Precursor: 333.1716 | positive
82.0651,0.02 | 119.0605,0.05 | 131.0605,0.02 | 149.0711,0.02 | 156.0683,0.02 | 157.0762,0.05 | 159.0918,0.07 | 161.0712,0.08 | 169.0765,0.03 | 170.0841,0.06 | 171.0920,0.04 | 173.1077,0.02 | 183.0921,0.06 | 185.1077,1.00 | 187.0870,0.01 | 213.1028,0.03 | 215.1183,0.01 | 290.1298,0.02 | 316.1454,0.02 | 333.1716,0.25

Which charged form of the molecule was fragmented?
[M+H]+
What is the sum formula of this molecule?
C20H20N4O
Report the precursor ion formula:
C20H21N4O+
Report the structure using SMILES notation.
c1cc2oc(N3CCC(c4nc5ccccc5[nH]4)CC3)nc2cc1C
MS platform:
Orbitrap ID-X
Energy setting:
45% (normalized)
